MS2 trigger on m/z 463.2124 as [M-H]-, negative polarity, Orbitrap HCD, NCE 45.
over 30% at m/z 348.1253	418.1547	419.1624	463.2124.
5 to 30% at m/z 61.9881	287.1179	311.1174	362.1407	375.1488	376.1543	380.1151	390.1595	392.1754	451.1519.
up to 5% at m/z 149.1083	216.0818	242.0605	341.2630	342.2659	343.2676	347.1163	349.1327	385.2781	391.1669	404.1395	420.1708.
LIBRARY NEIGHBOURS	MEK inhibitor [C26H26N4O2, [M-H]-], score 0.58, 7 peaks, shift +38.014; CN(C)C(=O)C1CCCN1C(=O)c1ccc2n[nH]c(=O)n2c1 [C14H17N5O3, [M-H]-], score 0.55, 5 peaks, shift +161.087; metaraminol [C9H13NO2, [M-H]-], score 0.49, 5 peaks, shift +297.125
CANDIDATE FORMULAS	C17H25F5N10 (+2.8 ppm), C21H29FN6O5 (+2.9 ppm), C29H28N4O2 (-3.3 ppm), C20H30FN8O2P (-3.6 ppm), C22H33F4N2O2P (-4.1 ppm); 98 CHNOPSFCl formulas within 5 ppm
FORMULA	C29H28N4O2
SMILES	CCNC(=O)C#Cc1ccc2c(C(=Nc3ccc(CN(C)C)cc3)c3ccccc3)c(O)[nH]c2c1
